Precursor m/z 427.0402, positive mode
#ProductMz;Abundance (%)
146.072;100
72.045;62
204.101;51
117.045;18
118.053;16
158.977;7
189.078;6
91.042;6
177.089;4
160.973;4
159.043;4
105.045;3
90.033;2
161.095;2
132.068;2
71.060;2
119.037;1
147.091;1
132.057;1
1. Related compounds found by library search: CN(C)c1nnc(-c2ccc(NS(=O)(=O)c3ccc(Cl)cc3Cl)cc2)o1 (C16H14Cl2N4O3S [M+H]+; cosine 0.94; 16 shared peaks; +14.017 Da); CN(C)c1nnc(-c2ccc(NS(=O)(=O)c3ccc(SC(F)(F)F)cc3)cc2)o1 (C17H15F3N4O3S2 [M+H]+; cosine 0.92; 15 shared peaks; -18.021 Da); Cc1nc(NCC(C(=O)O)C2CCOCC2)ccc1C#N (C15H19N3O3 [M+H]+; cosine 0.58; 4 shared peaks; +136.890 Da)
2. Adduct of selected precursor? [M+H]+
3. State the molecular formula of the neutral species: C17H16Cl2N4O3S
4. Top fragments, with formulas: 146.072 C8H8N3+, 118.053 C7H6N2+, 117.045 C7H5N2+
5. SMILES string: Cc1c(Cl)cc(S(=O)(=O)Nc2ccc(-c3nnc(N(C)C)o3)cc2)cc1Cl
6. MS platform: Bruker timsTOF Pro 2
7. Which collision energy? 60 eV
8. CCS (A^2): 207.0
